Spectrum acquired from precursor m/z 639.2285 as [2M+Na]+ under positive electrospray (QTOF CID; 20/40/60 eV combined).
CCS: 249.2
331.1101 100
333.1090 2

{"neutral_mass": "308.1195", "formula": "C15H20N2O3S"}
